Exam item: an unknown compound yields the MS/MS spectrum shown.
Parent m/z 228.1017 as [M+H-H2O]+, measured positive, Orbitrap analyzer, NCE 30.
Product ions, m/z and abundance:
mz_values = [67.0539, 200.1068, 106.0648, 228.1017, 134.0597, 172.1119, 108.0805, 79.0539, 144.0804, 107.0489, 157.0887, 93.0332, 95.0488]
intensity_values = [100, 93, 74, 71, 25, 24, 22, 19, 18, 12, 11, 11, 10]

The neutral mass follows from [M+H-H2O]+ as 228.1017 + 17.0033 = 245.1050 Da.
Note: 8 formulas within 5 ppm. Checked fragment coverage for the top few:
C14H15NO3 -0.8 ppm, 100%
C6H17ClFN5O2 -2.0 ppm, 54%
C9H16ClN5O +2.7 ppm, 63%
C8H16N5O2P +3.4 ppm, 72%
C7H15N7OS -3.6 ppm, 51%
With C14H15NO3, the peak at m/z 172.1119 becomes C12H14N+; with C8H16N5O2P it stays unassigned.
Result: C14H15NO3 explains the most MS/MS signal at -0.8 ppm, RDBE 8.
Explained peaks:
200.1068 C13H14NO+, loss of carbon monoxide (CO)
172.1119 C12H14N+, loss of C2O2
134.0597 C8H8NO+, loss of C6H6O
106.0648 C7H8N+, loss of C7H6O2
67.0539 C5H7+, loss of C9H7NO2
Substructure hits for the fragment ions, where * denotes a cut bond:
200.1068 *c1cc(NC(=O)C2CC=CC2)ccc1C
106.0648 *Nc1ccc(C)c(*)c1
67.0539 *C1CC=CC1
Structure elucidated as Cc1ccc(NC(=O)C2CC=CC2)cc1C(=O)O; its formula is C14H15NO3.
